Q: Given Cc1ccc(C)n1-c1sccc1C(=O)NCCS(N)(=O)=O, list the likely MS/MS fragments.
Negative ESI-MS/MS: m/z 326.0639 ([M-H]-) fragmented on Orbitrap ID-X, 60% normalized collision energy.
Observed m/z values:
41.9983 15 | 61.9705 75 | 63.9623 22
78.9733 8 | 79.9811 100 | 90.0349 2
93.9969 9 | 105.9969 3
